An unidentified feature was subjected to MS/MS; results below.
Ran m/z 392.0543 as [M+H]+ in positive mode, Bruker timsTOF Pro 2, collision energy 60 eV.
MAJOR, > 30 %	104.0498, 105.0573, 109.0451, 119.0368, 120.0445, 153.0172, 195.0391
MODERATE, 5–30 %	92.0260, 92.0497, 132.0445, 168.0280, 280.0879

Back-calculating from [M+H]+, 392.0543 - 1.0073 yields a neutral mass of 391.0470 Da.
Elemental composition C17H14FN3O3S2 (+2.5 ppm, RDBE 12), picked from 189 formulas within 10 ppm.
Main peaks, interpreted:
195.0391 C9H8FN2S+, loss of C8H7NO3S
120.0445 C7H6NO+, loss of C10H9FN2O2S2
119.0368 C7H5NO+, loss of C10H10FN2O2S2
109.0451 C7H6F+, loss of C10H9N3O3S2; fluorobenzyl
104.0498 C7H6N+, loss of C10H9FN2O3S2
92.0497 C6H6N+, loss of C11H9FN2O3S2
Bond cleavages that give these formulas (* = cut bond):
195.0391 *Nc1nc(-c2ccccc2F)cs1
92.0497 *Nc1ccccc1*
What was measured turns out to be CS(=O)(=O)Nc1ccccc1C(=O)Nc1nc(-c2ccccc2F)cs1, i.e. C17H14FN3O3S2.
